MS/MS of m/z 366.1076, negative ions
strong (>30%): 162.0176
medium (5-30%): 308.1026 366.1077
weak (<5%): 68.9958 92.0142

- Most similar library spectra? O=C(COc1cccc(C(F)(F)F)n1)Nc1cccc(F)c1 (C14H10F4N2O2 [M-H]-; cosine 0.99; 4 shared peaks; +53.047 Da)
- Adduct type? [M-H]-
- How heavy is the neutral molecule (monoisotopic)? 367.1144
- What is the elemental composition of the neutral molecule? C17H16F3N3O3
- Fragment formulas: 308.1026 C15H13F3N3O-; 162.0176 C6H3F3NO-
- Which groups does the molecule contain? amide, benzene ring, pyridine, trifluoromethyl
- Translate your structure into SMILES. CN(C)C(=O)c1ccc(NC(=O)COc2cccc(C(F)(F)F)n2)cc1
- Identify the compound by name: N,N-dimethyl-4-(2-{[6-(trifluoromethyl)pyridin-2-yl]oxy}acetamido)benzamide
- Which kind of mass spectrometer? Bruker timsTOF Pro 2
- Collision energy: 20/40/60 eV combined
- Collision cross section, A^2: 190.8
